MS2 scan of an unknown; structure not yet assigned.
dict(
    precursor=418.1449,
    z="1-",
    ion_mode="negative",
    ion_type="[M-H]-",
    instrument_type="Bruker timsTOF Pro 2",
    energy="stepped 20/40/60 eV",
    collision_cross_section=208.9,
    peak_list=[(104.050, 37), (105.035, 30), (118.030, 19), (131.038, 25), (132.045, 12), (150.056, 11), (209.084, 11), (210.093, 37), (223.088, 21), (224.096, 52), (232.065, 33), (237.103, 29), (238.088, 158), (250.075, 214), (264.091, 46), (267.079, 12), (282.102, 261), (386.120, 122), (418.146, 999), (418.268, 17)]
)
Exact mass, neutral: 419.1515. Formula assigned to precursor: C20H24N3O5S-. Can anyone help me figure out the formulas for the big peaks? 386.120 C19H20N3O4S-, 238.088 C15H12NO2-, 210.093 C14H12NO-, 104.050 C7H6N-. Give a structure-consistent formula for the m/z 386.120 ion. C19H20N3O4S-. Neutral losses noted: CH4O (methanol) to 386.120. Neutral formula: C20H25N3O5S. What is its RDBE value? 10. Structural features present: amide, methoxy, sulfonamide, carbamate, benzene ring. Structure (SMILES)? CCN(CC)S(=O)(=O)c1ccc(C)c(NC(=O)c2ccc(NC(=O)OC)cc2)c1.
